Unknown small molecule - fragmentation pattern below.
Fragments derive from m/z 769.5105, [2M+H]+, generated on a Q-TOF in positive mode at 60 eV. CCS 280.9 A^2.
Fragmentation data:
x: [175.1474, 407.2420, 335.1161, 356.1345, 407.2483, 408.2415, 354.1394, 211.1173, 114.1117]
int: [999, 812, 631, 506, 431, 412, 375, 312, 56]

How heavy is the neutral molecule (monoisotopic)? 384.2525. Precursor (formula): C44H65N8O4+. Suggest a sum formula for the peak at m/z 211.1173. C9H15N4O2+. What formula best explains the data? C22H32N4O2. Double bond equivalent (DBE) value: 9. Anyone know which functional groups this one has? urea, benzene ring, piperidine. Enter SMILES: CCCc1ccc(C(NC(=O)N2CCC(c3nc(C)no3)CC2)C(C)C)cc1.
